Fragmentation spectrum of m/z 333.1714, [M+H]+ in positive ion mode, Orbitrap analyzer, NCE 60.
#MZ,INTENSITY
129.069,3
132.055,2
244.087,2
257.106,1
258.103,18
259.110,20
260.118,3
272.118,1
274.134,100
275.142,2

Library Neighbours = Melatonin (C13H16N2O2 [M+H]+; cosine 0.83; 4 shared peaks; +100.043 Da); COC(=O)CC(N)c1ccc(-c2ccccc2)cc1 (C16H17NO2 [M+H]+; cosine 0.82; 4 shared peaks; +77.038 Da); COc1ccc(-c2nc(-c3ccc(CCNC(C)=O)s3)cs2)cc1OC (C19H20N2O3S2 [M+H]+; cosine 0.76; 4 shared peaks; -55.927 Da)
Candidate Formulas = C20H20N4O (+1.2 ppm), C13H26F2O7 (-1.6 ppm), C12H21F5N4O (+1.7 ppm), C16H25FO6 (+1.8 ppm), C14H27F3O3S (+2.5 ppm); 23 CHNOPSFCl formulas within 5 ppm
Formula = C20H20N4O
Fragments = 274.134 C18H16N3+; 260.118 C17H14N3+; 258.103 C17H12N3+
Rdbe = 13
Smiles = Cc1ccc(-c2nc3n(C)c4ccccc4n3c2CCC(N)=O)cc1
Name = 3-[9-methyl-2-(4-methylphenyl)-9H-imidazo[1,2-a]benzimidazol-3-yl]propanamide
